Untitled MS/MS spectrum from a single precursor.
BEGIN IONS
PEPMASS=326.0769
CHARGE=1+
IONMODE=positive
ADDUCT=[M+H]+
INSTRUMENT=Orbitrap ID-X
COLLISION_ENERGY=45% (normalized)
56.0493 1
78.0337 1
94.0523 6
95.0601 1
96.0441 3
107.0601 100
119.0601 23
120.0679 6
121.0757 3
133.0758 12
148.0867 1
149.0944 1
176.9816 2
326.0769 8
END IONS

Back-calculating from [M+H]+, 326.0769 - 1.0073 yields a neutral mass of 325.0696 Da.
Mass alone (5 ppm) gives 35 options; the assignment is C14H13F2N3O2S, error -0.1 ppm, RDBE 9.
Taking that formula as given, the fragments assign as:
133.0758 C8H9N2+, loss of C6H5F2NO2S
121.0757 C7H9N2+, loss of C7H5F2NO2S
120.0679 C7H8N2+, loss of C7H6F2NO2S
119.0601 C7H7N2+, loss of C7H7F2NO2S
107.0601 C6H7N2+, loss of C8H7F2NO2S
94.0523 C5H6N2+, loss of C9H8F2NO2S
The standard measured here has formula C14H13F2N3O2S and structure O=S(=O)(NC1CN(c2ccccn2)C1)c1cc(F)cc(F)c1.
